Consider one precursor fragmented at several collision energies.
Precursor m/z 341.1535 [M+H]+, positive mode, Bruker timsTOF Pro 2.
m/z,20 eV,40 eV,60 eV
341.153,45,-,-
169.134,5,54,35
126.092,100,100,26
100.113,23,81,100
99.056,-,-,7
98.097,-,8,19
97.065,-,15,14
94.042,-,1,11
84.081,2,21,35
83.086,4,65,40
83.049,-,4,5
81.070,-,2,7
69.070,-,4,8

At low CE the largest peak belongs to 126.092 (C7H12NO+); by high CE, 100.113 (C6H14N+) is largest.
Question: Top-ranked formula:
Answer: C16H24N2O4S
Question: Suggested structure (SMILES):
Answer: CC1CCN(C(=O)NCCOc2ccc(S(C)(=O)=O)cc2)CC1
